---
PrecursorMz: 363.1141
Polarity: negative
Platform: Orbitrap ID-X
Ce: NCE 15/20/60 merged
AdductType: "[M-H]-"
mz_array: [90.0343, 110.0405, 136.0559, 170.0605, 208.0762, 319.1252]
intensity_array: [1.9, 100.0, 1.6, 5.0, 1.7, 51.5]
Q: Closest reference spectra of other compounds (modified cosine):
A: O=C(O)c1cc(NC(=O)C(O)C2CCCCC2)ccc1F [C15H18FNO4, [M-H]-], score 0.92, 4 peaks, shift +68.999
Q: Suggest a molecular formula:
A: C21H17FN2O3
Q: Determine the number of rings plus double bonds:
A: 14
Q: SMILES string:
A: C1C(CNC(=O)c2cccc3ccccc23)OC(=O)N1c1ccc(F)cc1
